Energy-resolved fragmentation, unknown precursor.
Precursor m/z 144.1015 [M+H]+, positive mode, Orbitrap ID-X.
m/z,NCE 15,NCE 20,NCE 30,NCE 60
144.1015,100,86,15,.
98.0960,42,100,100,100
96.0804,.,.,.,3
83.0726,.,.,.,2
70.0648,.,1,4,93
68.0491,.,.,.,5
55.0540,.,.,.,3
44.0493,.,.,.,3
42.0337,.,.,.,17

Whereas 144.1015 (C7H14NO2+) is the most intense fragment under gentle conditions, 98.0960 (C6H12N+) prevails under harsh ones.
- Formula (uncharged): C7H13NO2
- Candidate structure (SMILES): CN1CCCCC1C(=O)O
- Name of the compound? 1-Methylpiperidine-2-carboxylic acid
- What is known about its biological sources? Erythrochiton brasiliensis
